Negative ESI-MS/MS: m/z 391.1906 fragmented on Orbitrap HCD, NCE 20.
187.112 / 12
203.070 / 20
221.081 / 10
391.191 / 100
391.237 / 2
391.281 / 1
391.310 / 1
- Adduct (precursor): [M-H]-
- Which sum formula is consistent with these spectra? C25H28O4
- Chemotaxonomic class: Phenylpropanoids and polyketides > Flavonoids
- NPClassifier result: Shikimates and Phenylpropanoids; Flavonoids
- Enter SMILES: CC(C)=CCc1cc(C2CC(=O)c3ccc(O)c(CC=C(C)C)c3O2)ccc1O
- Give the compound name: Glabrol
- source_family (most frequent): Fabaceae
